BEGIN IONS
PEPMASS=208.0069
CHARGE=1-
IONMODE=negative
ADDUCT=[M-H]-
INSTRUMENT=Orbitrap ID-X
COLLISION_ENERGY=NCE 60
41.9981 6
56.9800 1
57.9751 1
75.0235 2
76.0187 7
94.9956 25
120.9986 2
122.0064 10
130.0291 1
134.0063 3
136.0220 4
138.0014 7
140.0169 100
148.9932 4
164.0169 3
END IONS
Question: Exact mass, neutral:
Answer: 209.0147
Question: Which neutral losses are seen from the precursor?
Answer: CO2 (carbon dioxide) to 164.0169
Question: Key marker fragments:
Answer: 41.9981 = cyanate
Question: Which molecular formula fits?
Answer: C9H7NO3S
Question: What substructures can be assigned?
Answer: carboxylic acid; lactam; thioether; benzene ring
Question: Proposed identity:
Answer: 3-oxo-3,4-dihydro-2H-1,4-benzothiazine-7-carboxylic acid
Question: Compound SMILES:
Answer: O=C1CSc2cc(C(=O)O)ccc2N1
